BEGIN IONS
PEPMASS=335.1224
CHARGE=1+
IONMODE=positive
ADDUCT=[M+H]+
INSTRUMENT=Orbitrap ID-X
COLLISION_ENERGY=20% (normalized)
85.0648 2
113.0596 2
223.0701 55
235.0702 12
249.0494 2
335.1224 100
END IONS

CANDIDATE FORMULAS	C17H19FN2O2S (0.0 ppm), C10H19N6O5P (-1.0 ppm), C11H19ClN6O4 (-1.5 ppm), C12H20ClFN6S (+2.5 ppm), C15H24FO3PS (-5.0 ppm); 36 CHNOPSFCl formulas within 5 ppm
FORMULA	C17H19FN2O2S
PRECURSOR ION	C17H20FN2O2S+
SMILES	Cc1nc(NC(=O)C2CCCOC2)sc1Cc1ccc(F)cc1
